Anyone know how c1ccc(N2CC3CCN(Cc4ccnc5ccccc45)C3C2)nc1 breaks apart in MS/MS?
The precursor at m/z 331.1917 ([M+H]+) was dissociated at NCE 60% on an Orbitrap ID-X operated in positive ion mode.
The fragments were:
107.0602 341 C6H7N2+
108.0806 246 C7H10N+
130.0650 999 C9H8N+
142.0650 878 C10H8N+
145.0758 562 C9H9N2+
156.0806 226 C11H10N+
194.0963 328 C14H12N+
237.1386 295 C16H17N2+
